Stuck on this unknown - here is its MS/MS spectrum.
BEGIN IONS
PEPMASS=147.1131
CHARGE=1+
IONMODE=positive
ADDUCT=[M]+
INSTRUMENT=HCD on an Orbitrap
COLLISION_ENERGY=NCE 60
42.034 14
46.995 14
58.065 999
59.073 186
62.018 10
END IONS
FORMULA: C6H15N2O2+
SMILES: C[N+](C)(C)NCCC(=O)O
NAME: Mildronate
